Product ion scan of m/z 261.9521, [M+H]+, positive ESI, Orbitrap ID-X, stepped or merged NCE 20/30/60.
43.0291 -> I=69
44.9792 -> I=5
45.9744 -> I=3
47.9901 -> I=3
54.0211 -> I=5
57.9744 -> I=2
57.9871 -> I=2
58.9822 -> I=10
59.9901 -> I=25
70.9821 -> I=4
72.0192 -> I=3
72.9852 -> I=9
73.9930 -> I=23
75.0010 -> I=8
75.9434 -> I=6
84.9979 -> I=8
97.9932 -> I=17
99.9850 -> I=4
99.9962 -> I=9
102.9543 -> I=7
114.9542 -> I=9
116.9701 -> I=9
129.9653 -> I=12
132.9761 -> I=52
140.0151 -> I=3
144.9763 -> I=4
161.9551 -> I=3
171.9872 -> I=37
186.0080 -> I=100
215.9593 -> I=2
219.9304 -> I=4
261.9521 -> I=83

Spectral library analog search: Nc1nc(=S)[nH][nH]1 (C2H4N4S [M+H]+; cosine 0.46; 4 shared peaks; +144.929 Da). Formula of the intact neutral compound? C5H3N5O2S3. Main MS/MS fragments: 161.9551 C3H2N2O2S2+, 132.9761 C2H3N3S2+, 129.9653 C3H2N2S2+, 116.9701 C3H3NS2+, 114.9542 C3HNS2+, 99.9962 C2H2N3S+, 97.9932 C3H2N2S+, 84.9979 C3H3NS+. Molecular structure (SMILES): Nc1nnc(Sc2ncc([N+](=O)[O-])s2)s1.
